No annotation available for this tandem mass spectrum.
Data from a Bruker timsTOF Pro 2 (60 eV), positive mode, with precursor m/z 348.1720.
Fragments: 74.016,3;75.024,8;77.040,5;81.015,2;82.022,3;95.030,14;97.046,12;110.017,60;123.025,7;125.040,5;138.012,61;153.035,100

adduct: [M+H]+
precursor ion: C18H23FN3O3+
fragments: 153.035 C8H6FO2+, 97.046 C6H6F+, 95.030 C6H4F+
formula: C18H22FN3O3
name: 4-[(3R,4S)-1-(2-fluoro-6-methoxybenzoyl)-4-(methoxymethyl)pyrrolidin-3-yl]-1-methyl-1H-pyrazole
smiles: COCC1CN(C(=O)c2c(F)cccc2OC)CC1c1cnn(C)c1
